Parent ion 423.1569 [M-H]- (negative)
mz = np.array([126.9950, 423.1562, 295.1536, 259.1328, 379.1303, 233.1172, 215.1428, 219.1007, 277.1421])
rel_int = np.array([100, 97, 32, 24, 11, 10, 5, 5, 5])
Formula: C22H29ClO6
Fragments: 379.1303 C20H24ClO5-, 295.1536 C16H23O5-, 277.1421 C16H21O4-, 259.1328 C16H19O3-, 233.1172 C14H17O3-, 219.1007 C13H15O3-, 215.1428 C15H19O-, 126.9950 C6H4ClO-
Class: Fatty Acyls / Eicosanoids
Smiles: O=C(O)CCCC=CCC1C(O)CC(O)C1C=CC(O)COc1cccc(Cl)c1
Name: cloprostenol
Instrument: Orbitrap ID-X
Collision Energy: NCE 20
